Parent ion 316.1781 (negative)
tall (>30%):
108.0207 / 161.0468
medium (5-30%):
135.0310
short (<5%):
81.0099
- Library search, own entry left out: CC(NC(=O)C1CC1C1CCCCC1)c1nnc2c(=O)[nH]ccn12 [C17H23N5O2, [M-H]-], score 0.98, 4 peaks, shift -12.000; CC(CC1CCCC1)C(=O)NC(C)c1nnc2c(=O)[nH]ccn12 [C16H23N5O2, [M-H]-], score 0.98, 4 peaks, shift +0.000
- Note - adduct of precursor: [M-H]-
- Candidate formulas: C16H23N5O2 (+0.6 ppm), C11H24ClN9 (+3.3 ppm), C11H23F4N5O (+4.7 ppm), C15H27NO6 (+4.9 ppm), C14H22F3N5 (+8.3 ppm); 15 CHNOPSFCl formulas within 10 ppm
- Elemental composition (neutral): C16H23N5O2
- Which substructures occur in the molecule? amide
- Any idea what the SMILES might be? CC(NC(=O)CC1CCCCC1C)c1nnc2c(=O)[nH]ccn12
- Compound: 2-(2-methylcyclohexyl)-N-(1-{8-oxo-7H,8H-[1,2,4]triazolo[4,3-a]pyrazin-3-yl}ethyl)acetamide
- Instrument: Bruker timsTOF Pro 2
- Collision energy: 60 eV
- Collision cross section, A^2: 188.5
